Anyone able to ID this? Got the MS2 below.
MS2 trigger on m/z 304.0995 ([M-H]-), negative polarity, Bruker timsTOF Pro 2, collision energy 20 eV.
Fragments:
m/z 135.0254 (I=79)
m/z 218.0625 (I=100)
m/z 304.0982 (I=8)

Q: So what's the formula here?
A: C16H16FNO4
Q: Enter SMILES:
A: CC(CN(C(=O)c1cc2cc(F)ccc2o1)C1CC1)C(=O)O
